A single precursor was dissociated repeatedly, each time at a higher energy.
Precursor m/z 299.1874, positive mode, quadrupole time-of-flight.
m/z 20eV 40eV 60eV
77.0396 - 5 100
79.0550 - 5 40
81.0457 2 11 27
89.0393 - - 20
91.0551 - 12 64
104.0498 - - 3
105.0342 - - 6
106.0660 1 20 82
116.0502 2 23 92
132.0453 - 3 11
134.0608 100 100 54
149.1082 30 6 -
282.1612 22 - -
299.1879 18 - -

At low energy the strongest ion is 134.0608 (C8H8NO+), but at high energy 77.0396 (C6H5+) outgrows it.
Adduct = [M+H]+
Fragments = 282.1612 C17H20N3O+, 149.1082 C9H13N2+, 134.0608 C8H8NO+, 132.0453 C8H6NO+, 116.0502 C8H6N+, 106.0660 C7H8N+, 91.0551 C7H7+, 89.0393 C7H5+
Formula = C17H22N4O
Smiles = CNc1ccccc1C(=O)NCc1ccn(C2CCCC2)n1
